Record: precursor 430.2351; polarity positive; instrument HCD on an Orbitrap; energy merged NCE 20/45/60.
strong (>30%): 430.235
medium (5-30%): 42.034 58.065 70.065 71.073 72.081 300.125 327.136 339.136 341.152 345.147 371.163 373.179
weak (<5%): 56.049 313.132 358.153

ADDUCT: [M+H]+
FORMULA: C24H27N7O
SMILES: COc1cc(N2CCN(C)CC2)ccc1Nc1nccc(-c2cn(C)c3cnccc23)n1
